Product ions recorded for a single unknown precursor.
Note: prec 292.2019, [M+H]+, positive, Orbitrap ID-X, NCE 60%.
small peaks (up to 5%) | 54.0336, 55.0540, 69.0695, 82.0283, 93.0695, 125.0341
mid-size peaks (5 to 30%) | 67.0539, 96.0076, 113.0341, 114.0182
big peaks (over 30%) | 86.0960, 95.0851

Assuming [M+H]+, what neutral mass results? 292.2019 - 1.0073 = 291.1946 Da.
Entry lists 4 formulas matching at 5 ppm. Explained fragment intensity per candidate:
C16H25N3O2 -0.2 ppm, 94%
C9H25N9S -2.5 ppm, 77%
C11H26ClN7 +2.8 ppm, 77%
C13H26FN3O3 -4.1 ppm, 75%
For C16H25N3O2, m/z 96.0076 corresponds to C4H2NO2+; C9H25N9S offers no such fragment.
The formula C16H25N3O2 best accounts for the observed fragments, at -0.2 ppm and RDBE 6.
Fragment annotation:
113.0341 C4H5N2O2+, loss of C12H21N
96.0076 C4H2NO2+, loss of C12H24N2
95.0851 C7H11+, loss of C9H15N3O2
86.0960 C5H12N+, loss of C11H14N2O2
69.0695 C5H9+, loss of C11H17N3O2
67.0539 C5H7+, loss of C11H19N3O2
54.0336 C3H4N+, loss of C13H22N2O2
Everything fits O=C(NCC1(N2CCCCC2)CCCCC1)c1ccon1, a C16H25N3O2 molecule.
